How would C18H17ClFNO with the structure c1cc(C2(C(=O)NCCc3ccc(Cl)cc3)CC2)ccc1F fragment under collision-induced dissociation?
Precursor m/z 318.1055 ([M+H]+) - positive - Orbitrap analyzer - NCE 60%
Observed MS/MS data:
95.0487 54
103.0538 999
104.0616 27
109.0443 90
115.0538 137
133.0443 47
135.0600 322
139.0304 721
